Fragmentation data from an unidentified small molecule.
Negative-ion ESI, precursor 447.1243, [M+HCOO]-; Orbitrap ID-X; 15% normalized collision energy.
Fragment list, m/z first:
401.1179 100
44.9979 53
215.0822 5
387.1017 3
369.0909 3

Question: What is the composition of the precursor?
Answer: C21H23N2O7S-
Question: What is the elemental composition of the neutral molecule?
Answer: C20H22N2O5S
Question: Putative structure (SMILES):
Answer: COc1ccc(S(C)(=O)=O)cc1C(=O)NC1CCN(Cc2ccccc2)C1=O
